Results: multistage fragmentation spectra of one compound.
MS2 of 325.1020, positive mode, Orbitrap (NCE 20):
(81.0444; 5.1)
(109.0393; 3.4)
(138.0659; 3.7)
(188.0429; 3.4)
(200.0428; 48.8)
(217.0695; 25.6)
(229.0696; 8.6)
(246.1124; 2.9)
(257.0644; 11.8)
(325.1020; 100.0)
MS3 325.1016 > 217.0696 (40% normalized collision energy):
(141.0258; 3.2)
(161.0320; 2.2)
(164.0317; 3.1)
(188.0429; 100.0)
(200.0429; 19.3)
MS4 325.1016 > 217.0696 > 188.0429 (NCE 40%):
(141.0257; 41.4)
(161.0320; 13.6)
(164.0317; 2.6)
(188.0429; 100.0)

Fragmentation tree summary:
C13H12F3N6O+ -(C5H4N2O)-> C8H8F3N4+ -(CH3N)-> C7H5F3N3+
adduct	[M+H]+
formula	C13H11F3N6O
smiles	O=C(Cn1ccnc1)NCc1nnc2cc(C(F)(F)F)ccn12
